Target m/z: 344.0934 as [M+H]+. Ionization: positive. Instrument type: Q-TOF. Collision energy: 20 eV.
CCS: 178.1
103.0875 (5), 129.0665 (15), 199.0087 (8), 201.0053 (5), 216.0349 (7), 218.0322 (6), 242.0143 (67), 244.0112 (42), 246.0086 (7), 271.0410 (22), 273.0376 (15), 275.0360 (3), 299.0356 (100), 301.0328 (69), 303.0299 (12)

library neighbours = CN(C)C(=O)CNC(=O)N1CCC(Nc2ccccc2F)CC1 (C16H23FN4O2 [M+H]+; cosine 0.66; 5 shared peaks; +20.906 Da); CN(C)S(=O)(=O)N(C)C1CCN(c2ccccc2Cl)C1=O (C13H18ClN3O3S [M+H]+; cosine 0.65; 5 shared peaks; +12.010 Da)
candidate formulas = C15H19Cl2N3O2 (+2.0 ppm), C8H16Cl2FN9O (+6.5 ppm), C11H23ClN3O3PS (-7.3 ppm), C10H15F2N3O8 (+9.9 ppm); 90 CHNOPSFCl formulas within 10 ppm
formula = C15H19Cl2N3O2
smiles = CN(C)C(=O)CNC(=O)N1CCCC1c1ccc(Cl)c(Cl)c1
